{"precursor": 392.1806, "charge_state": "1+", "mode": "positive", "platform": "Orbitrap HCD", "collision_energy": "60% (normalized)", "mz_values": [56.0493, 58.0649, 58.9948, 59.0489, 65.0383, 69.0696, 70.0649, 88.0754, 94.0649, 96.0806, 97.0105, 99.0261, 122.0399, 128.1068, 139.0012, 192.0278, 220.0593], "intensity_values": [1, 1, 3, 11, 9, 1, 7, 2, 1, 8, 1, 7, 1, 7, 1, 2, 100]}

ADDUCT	[M+H]+
FORMULA	C20H26FN3O2S
SMILES	COCCN1CCC(NC(=O)C(C)(C)c2csc(-c3ccccc3F)n2)C1
